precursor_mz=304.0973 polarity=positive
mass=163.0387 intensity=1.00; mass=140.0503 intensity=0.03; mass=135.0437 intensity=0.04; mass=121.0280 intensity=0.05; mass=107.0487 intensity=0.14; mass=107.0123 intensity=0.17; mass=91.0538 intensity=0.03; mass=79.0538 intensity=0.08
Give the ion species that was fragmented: [M+H]+. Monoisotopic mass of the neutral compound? 303.0907. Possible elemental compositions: C14H16F3NOS (-1.5 ppm), C19H13NO3 (+1.6 ppm), C16H14FNO4 (-2.2 ppm), C6H16Cl2FN9 (+3.5 ppm), C11H17N3O5S (+3.7 ppm); 26 CHNOPSFCl formulas within 5 ppm. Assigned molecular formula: C16H14FNO4. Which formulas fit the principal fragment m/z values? 163.0387 C9H7O3+, 121.0280 C7H5O2+, 107.0487 C7H7O+, 107.0123 C6H3O2+, 79.0538 C6H7+. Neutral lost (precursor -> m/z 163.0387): C7H8FNO. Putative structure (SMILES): COc1cc(NC(=O)c2cccc3c2OCCO3)ccc1F. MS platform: Orbitrap ID-X. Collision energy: NCE 60%.
